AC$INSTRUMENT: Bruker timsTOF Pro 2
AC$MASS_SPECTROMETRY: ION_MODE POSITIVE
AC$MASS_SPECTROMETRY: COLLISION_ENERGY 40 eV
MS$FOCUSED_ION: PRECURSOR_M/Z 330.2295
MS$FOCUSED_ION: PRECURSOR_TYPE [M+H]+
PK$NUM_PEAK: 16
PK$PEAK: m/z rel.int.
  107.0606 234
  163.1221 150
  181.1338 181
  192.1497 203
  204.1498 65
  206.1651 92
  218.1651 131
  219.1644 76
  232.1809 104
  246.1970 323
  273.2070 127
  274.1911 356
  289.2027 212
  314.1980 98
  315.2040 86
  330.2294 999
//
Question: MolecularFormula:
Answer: C18H27N5O
Question: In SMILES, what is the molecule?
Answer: Cc1noc(C2CCCN(c3nc(C(C)(C)C)nc(C)c3C)C2)n1
Question: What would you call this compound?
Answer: 2-tert-butyl-4,5-dimethyl-6-[3-(3-methyl-1,2,4-oxadiazol-5-yl)piperidin-1-yl]pyrimidine
